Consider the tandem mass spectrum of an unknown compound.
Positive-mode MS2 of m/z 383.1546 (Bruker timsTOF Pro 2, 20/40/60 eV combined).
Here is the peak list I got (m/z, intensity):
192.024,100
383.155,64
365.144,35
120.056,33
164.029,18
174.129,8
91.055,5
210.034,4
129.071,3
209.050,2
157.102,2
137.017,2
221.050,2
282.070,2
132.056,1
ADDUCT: [M+H]+
PRECURSOR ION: C20H23N4O2S+
NEUTRAL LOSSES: H2O (water) to 365.144
FORMULA: C20H22N4O2S
RDBE: 12
SMILES: c1c(-c2nc(C(=O)N3CCCC(CO)(c4ccccc4)C3)cs2)cnn1C
